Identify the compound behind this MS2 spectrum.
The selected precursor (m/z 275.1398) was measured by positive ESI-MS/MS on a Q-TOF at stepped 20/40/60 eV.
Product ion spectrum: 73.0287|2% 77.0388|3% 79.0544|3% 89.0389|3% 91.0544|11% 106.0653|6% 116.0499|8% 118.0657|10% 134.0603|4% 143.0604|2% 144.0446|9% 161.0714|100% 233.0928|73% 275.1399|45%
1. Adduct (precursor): [M+H]+
2. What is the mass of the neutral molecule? 274.1317
3. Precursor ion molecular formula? C15H19N2O3+
4. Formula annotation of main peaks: 233.0928 C12H13N2O3+; 161.0714 C9H9N2O+; 144.0446 C9H6NO+
5. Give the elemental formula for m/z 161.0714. C9H9N2O+
6. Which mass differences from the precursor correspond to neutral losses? C3H6 (propene) to 233.0928
7. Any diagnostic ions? 77.0388 = phenyl
8. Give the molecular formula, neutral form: C15H18N2O3
9. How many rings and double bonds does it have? 8
10. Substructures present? ester; benzene ring; pyrimidine
11. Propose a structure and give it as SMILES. c12ncn(CCC(=O)OC(C)C)c(=O)c1cccc2C
